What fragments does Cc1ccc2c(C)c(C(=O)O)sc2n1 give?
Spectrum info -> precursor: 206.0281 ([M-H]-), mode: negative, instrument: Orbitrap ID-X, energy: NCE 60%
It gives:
57.9752 (696), 70.9956 (98), 92.0138 (207), 116.0500 (999), 130.0656 (511), 147.0141 (212, C8H5NS-), 160.0220 (148, C9H6NS-), 161.0298 (435, C9H7NS-), 162.0375 (776, C9H8NS-)
